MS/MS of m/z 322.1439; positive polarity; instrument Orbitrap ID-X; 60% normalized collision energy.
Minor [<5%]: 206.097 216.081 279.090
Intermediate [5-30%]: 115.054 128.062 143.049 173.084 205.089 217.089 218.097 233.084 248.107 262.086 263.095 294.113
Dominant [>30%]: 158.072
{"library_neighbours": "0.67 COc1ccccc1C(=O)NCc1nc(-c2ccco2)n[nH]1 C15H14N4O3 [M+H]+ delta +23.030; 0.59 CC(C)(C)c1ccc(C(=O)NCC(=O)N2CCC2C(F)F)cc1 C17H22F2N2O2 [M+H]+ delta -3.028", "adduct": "[M+H]+", "formula": "C20H19NO3", "fragments": "233.084 C16H11NO+, 217.089 C16H11N+, 158.072 C11H10O+, 143.049 C10H7O+, 115.054 C9H7+", "name": "CDC25B-IN-1", "smiles": "CCOC(=O)c1cccc(Nc2cc(OC)cc3ccccc23)c1"}
